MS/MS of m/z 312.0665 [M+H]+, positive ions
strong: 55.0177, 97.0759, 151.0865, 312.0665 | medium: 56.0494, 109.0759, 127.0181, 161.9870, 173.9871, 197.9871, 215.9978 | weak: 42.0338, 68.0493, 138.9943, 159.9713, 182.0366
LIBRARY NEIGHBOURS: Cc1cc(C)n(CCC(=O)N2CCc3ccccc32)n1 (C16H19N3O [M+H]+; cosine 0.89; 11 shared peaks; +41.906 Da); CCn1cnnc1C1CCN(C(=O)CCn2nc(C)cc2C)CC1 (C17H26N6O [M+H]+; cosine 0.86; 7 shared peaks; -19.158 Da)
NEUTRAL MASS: 311.0592
CANDIDATE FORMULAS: C14H15Cl2N3O (0.0 ppm), C7H14ClF4N5S (-0.8 ppm), C7H16F2NO8P (+3.4 ppm); 34 CHNOPSFCl formulas within 5 ppm
FORMULA: C14H15Cl2N3O
FRAGMENTS: 151.0865 C8H11N2O+; 97.0759 C5H9N2+; 55.0177 C3H3O+
SMILES: Cc1cc(C)n(CCC(=O)Nc2cc(Cl)cc(Cl)c2)n1
INSTRUMENT: Orbitrap ID-X, MSn scans merged into one pseudo-MS2
COLLISION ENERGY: merged NCE 15/20/30/40/60
